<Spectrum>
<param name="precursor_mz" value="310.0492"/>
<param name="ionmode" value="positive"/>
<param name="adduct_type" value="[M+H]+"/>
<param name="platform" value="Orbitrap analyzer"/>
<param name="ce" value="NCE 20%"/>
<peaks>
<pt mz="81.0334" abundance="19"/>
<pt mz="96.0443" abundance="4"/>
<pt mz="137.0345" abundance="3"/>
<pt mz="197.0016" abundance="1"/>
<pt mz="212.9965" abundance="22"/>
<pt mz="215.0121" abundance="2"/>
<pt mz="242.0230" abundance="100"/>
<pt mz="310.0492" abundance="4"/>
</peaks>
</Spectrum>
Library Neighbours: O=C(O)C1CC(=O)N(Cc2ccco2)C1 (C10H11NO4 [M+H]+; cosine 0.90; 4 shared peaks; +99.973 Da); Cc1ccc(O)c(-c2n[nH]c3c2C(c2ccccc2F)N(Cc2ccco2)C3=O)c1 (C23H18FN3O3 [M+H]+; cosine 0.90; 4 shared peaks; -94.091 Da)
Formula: C12H11N3O5S
Fragments: 242.0230 C8H8N3O4S+; 212.9965 C7H5N2O4S+; 96.0443 C5H6NO+; 81.0334 C5H5O+
Rdbe: 9
Groups: sulfonamide; furan
Smiles: c1(S(=O)(=O)NCc2ccco2)ccc(-c2nnc(C)o2)o1
Name: N-[(FURAN-2-YL)METHYL]-5-(5-METHYL-1,3,4-OXADIAZOL-2-YL)FURAN-2-SULFONAMIDE
